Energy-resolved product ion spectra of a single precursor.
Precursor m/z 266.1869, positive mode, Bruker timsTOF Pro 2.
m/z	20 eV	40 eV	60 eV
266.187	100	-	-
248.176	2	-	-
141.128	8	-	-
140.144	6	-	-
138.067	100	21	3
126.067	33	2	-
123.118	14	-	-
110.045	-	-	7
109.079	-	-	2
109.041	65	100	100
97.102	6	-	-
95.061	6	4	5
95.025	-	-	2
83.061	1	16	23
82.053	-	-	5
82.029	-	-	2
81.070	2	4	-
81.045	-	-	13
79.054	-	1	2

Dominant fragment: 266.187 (C14H24N3O2+) at low energy, 109.041 (C5H5N2O+) at high energy.
Q: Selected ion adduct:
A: [M+H]+
Q: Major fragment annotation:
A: 138.067 C6H8N3O+, 126.067 C5H8N3O+, 123.118 C9H15+, 109.041 C5H5N2O+, 83.061 C4H7N2+, 81.045 C4H5N2+
Q: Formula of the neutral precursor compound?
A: C14H23N3O2
Q: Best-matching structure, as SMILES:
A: Cn1nccc1C(=O)NCC1CCOC1C(C)(C)C
